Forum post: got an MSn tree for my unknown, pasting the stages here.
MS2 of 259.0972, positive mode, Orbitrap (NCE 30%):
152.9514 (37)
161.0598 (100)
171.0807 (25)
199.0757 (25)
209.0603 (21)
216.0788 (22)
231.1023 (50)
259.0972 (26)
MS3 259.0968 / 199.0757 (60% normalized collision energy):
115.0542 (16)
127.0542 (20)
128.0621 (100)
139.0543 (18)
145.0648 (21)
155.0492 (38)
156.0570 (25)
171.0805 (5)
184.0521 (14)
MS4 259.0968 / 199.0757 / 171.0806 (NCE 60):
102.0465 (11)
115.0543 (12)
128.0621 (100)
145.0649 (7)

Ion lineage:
C15H15O4+, minus C2H4O2 gives C13H11O2+, minus CO gives C12H11O+
{"adduct": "[M+H]+", "formula": "C15H14O4", "smiles": "COc1ccc(C=Cc2cc(OC)cc(=O)o2)cc1", "name": "Yangonin"}
